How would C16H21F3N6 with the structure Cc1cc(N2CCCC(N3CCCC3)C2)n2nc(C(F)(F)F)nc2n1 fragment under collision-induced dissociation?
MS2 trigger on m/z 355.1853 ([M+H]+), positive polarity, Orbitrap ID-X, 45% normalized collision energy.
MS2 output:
# >30%
230.0647 [C8H7F3N5+] 284.1118 [C12H13F3N5+]
# 5-30%
67.0540 [C5H7+] 84.0805 [C5H10N+] 177.0384 218.0648 [C7H7F3N5+] 256.0804 [C10H9F3N5+]
# <5%
110.0961 [C7H12N+] 132.0806 138.1275 [C9H16N+] 228.0692
